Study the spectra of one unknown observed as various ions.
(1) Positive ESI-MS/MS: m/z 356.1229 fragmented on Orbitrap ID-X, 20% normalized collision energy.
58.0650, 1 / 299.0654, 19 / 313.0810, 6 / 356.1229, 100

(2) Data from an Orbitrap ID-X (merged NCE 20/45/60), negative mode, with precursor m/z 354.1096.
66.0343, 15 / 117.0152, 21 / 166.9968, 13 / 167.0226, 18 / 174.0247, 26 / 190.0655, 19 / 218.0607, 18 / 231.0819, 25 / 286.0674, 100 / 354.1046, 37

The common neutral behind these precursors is 355.1156 from 356.1229 as [M+H]+; 355.1169 from 354.1096 as [M-H]-.
Formula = C19H18FN3OS
Smiles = CCN1CCc2nc3sc(C(=O)c4ccc(F)cc4)c(N)c3cc2C1
